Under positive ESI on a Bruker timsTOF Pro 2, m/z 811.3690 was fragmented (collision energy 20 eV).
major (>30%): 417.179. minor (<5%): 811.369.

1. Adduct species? [2M+Na]+
2. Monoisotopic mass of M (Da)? 394.1893
3. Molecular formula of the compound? C23H26N2O4
